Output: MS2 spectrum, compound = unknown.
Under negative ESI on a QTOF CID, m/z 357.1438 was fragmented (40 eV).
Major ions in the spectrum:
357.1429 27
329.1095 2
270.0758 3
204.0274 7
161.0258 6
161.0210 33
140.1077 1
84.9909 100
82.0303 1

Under [M-H]-, neutral M equals 357.1438 + 1.0073 = 358.1511 Da.
formula_candidates=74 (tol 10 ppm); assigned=C17H21F3N2O3; error=+1.8 ppm; rdbe=7
How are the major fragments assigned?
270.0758 C13H11F3NO2-, loss of C4H9NO
204.0274 C8H5F3NO2-, loss of C9H15NO
84.9909 CF3O-, loss of C16H20N2O2
Fragmentation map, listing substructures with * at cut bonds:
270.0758 *C1CCCC1NC(=O)c1ccc(OC(F)(F)F)cc1
204.0274 *NC(=O)c1ccc(OC(F)(F)F)cc1
84.9909 *OC(F)(F)F
Structure: O=C(NC1CCCC1N1CCC(O)C1)c1ccc(OC(F)(F)F)cc1 (C17H21F3N2O3).
